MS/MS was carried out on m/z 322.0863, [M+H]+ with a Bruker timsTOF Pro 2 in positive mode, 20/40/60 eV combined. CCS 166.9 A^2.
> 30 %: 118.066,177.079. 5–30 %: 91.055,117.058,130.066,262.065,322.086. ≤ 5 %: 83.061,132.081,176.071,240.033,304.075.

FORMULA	C14H15N3O4S
SMILES	Cc1ncc(S(=O)(=O)N2CC(CC(=O)O)c3ccccc32)[nH]1
